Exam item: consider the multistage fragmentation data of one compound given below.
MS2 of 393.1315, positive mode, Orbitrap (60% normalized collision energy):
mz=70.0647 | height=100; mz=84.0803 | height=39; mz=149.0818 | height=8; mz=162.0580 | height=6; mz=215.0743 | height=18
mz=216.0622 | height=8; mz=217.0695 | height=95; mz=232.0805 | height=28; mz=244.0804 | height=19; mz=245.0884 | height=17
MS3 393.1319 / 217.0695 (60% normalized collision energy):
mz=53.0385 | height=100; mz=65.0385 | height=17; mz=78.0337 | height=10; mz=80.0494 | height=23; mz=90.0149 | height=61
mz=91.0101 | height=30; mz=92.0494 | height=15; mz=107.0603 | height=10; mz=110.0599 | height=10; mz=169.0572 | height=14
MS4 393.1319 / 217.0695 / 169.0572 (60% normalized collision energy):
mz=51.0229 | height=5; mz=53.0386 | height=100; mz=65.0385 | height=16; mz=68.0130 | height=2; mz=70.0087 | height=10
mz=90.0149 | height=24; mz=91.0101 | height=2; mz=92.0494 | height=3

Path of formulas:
C14H20F3N6O2S+, minus C6H12N2O2S gives C8H8F3N4+, minus FHN2 gives C8H7F2N2+
Adduct: [M+H]+
Formula: C14H19F3N6O2S
Smiles: Cc1c(NCC2CCCN2S(C)(=O)=O)nn2c(C(F)(F)F)nnc2c1C
